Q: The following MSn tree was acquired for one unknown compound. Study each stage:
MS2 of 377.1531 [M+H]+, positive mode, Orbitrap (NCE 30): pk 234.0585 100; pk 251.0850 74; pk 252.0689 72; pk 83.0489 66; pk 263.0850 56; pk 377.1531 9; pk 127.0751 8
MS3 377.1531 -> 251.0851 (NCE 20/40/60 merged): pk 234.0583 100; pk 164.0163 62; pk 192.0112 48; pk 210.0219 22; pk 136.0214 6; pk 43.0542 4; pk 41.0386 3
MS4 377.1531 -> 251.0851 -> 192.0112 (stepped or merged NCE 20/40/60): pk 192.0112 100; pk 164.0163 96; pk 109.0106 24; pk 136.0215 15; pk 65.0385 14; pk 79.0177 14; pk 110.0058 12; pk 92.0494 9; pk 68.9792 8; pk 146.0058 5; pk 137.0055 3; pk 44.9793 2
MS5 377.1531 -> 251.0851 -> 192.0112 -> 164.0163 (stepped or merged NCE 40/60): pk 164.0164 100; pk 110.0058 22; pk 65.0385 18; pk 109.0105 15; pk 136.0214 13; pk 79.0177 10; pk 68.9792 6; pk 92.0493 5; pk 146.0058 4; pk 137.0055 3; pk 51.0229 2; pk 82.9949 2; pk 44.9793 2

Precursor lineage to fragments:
C19H25N2O4S+ -(C7H10O2)-> C12H15N2O2S+ -(C3H9N)-> C9H6NO2S+ -(CO)-> C8H6NOS+
FORMULA: C19H24N2O4S
SMILES: CCCn1ccc2sc(C)c(C(=O)N3CCC4(CC3)OCCO4)c2c1=O
NAME: 3-{1,4-DIOXA-8-AZASPIRO[4.5]DECANE-8-CARBONYL}-2-METHYL-5-PROPYL-4H,5H-THIENO[3,2-C]PYRIDIN-4-ONE
